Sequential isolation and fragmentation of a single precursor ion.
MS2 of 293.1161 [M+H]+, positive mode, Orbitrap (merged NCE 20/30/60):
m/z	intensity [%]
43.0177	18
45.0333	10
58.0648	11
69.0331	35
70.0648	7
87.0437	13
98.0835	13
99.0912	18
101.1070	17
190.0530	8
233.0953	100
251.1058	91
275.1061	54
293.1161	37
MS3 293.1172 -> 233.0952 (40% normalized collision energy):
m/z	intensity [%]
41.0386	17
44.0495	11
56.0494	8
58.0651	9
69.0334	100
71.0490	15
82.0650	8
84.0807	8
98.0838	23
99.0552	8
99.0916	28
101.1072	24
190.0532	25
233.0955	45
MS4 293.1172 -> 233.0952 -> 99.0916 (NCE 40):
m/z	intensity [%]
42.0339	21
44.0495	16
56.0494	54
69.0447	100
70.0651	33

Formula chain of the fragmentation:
C11H21N2O5S+ -(C2H4O2)-> C9H17N2O3S+ -(C4H6O3S)-> C5H11N2+
FORMULA	C11H20N2O5S
SMILES	S(=O)(=O)(CCCC(=O)O)N1CCCN(C(C)=O)CC1
